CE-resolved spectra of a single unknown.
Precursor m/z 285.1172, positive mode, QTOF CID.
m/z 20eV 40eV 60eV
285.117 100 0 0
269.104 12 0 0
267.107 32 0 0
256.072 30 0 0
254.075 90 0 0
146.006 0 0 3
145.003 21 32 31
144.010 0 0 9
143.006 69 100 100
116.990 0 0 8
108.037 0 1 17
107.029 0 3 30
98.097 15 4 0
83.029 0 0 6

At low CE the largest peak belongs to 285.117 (C14H19ClFN2O+); by high CE, 143.006 (C7H5ClF+) is largest.
Anyone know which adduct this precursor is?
[M+H]+
Key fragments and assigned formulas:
267.107 C14H17ClFN2+, 254.075 C13H14ClFNO+, 143.006 C7H5ClF+, 108.037 C7H5F+, 107.029 C7H4F+, 98.097 C6H12N+
Based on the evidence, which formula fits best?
C14H18ClFN2O
Give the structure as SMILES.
CNC(=O)C1CCCC1NCc1ccc(Cl)cc1F
